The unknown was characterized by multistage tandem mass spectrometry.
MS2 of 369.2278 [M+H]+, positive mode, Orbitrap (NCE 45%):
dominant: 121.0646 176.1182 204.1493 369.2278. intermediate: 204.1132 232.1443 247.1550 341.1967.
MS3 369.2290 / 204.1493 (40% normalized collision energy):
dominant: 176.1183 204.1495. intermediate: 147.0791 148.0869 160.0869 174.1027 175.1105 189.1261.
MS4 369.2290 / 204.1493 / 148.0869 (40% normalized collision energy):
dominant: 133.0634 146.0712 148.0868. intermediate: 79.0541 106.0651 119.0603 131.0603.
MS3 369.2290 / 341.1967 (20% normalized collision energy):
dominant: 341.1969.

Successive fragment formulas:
C21H29N4O2+, minus C9H11NO2 gives C12H18N3+, minus C4H8 gives C8H10N3+
C21H29N4O2+, minus C2H4 gives C19H25N4O2+
FORMULA	C21H28N4O2
NAME	2-(DIETHYLAMINO)-N-[(3-METHOXYPHENYL)METHYL]-5,6,7,8-TETRAHYDROQUINAZOLINE-6-CARBOXAMIDE
SMILES	CCN(CC)c1ncc2c(n1)CCC(C(=O)NCc1cccc(OC)c1)C2
